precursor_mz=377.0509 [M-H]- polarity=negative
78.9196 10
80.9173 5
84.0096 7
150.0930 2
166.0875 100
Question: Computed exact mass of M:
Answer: 378.0579
Question: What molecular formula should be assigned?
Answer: C17H19BrN2O3
Question: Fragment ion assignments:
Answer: 166.0875 C9H12NO2-; 84.0096 C3H2NO2-; 78.9196 Br-
Question: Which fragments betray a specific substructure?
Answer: 78.9196 = bromide
Question: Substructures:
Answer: amide; imide; benzene ring; aryl bromide
Question: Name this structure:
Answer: N-(3-bromophenyl)-2-{1,3-dioxo-2-azaspiro[4.5]decan-2-yl}acetamide
Question: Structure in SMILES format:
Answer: C1CCCC2(C1)CC(=O)N(CC(=O)Nc1cccc(Br)c1)C2=O
Question: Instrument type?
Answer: Bruker timsTOF Pro 2
Question: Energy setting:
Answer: 60 eV
Question: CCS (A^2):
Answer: 183.4
